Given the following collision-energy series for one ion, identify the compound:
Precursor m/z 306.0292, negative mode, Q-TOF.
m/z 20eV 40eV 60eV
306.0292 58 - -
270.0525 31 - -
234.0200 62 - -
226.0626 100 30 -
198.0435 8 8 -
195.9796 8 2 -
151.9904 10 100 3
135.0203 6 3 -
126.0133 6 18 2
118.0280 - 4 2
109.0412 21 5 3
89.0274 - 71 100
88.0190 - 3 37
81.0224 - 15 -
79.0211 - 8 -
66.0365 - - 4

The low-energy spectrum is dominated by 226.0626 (C12H8N3O2-), the high-energy spectrum by 89.0274 (C6H3N-).
- Fragmented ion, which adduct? [M-H]-
- Assigned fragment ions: 270.0525 C13H8N3O4-; 226.0626 C12H8N3O2-; 151.9904 C7H3ClNO-; 109.0412 C5H5N2O-; 89.0274 C6H3N-; 88.0190 C6H2N-
- What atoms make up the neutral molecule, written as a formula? C13H10ClN3O4
- Annotated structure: Cn1nc(C(=O)Nc2cc(C(=O)O)ccc2Cl)ccc1=O
